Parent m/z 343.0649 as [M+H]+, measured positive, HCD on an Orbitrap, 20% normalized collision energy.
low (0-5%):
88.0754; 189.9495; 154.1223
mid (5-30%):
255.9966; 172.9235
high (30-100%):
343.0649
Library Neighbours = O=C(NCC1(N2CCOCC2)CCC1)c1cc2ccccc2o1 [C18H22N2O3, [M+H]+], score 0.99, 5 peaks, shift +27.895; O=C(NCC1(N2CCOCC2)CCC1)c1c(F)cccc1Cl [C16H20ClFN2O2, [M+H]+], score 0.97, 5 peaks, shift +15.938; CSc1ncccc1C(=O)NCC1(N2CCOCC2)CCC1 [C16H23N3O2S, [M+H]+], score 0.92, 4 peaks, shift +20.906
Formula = C14H19BrN2O3
Fragments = 255.9966 C10H11BrNO2+, 189.9495 C5H5BrNO2+, 172.9235 C5H2BrO2+, 88.0754 C4H10NO+
Neutral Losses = C4H9NO (morpholine) to 255.9966
Smiles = O=C(NCC1(N2CCOCC2)CCC1)c1ccc(Br)o1
